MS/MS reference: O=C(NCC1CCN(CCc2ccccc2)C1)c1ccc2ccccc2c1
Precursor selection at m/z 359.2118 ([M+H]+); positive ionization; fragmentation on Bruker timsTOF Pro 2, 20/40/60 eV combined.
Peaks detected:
77.039 <0.035>, 79.054 <0.032>, 103.054 <0.028>, 105.070 <0.228>, 127.055 <0.724>, 141.070 <0.044>, 155.050 <0.922>, 168.081 <0.029>
174.128 <0.030>, 186.128 <0.037>, 188.144 <0.039>, 359.213 <1.000>
Collision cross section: 190.0
